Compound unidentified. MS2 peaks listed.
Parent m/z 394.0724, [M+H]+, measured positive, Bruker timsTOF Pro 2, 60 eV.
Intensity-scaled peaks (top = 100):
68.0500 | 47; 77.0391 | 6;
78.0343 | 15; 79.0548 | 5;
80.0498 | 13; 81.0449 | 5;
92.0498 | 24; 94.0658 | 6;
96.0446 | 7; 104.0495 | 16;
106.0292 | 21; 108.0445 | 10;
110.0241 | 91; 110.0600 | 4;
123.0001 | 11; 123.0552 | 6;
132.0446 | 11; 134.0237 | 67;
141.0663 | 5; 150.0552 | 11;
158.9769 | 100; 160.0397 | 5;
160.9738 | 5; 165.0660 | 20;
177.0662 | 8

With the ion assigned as [M+H]+, the free molecule has mass 394.0724 - 1.0073 = 393.0651.
Even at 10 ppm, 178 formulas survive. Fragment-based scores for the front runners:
C13H14ClF2N5O5 -0.1 ppm, 100%
C10H17ClN9O2PS -0.2 ppm, 100%
C12H14F2N5O6P +0.4 ppm, 100%
C18H17Cl2N3O3 +1.1 ppm, 99%
C17H17ClN3O4P +1.5 ppm, 99%
Coverage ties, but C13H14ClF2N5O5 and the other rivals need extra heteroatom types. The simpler C18H17Cl2N3O3 is right (+1.1 ppm; RDBE 11).
Breaking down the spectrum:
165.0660 C8H9N2O2+, loss of C10H9Cl2NO
158.9769 C7H5Cl2+, loss of C11H13N3O3
134.0237 C7H4NO2+, loss of C11H14Cl2N2O
110.0241 C5H4NO2+, loss of C13H14Cl2N2O
106.0292 C6H4NO+, loss of C12H14Cl2N2O2
104.0495 C7H6N+, loss of C11H12Cl2N2O3
92.0498 C6H6N+, loss of C12H12Cl2N2O3
78.0343 C5H4N+, loss of C13H14Cl2N2O3
68.0500 C4H6N+, loss of C14H12Cl2N2O3
Explained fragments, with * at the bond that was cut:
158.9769 *Cc1ccc(Cl)cc1Cl
106.0292 *C(=O)N1CC2CC1C2*
78.0343 *C1C2CC1N(*)C2
The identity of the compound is C(=O)(NC)c1ncoc1C1C2CC1N(C(=O)Cc1ccc(Cl)cc1Cl)C2, formula C18H17Cl2N3O3.
